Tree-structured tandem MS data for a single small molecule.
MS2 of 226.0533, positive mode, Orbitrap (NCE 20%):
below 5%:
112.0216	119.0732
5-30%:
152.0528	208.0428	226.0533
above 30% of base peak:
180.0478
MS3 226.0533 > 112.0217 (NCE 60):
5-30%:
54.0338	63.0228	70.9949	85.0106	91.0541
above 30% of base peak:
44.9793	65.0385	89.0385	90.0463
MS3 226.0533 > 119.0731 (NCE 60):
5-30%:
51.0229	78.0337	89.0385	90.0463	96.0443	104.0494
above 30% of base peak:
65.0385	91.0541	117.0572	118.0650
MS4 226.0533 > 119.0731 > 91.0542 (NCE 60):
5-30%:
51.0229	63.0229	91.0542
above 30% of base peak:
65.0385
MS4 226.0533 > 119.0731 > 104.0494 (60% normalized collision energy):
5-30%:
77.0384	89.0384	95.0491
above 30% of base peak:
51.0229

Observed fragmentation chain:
C10H12NO3S+ -(C5H6O3)-> C5H6NS+
- Note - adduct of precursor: [M+H]+
- Which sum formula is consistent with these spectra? C10H11NO3S
- SMILES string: O=C(O)CN1C(=O)CCCc2sccc21
- Assigned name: 2-{5-oxo-4H,5H,6H,7H,8H-thieno[3,2-b]azepin-4-yl}acetic acid
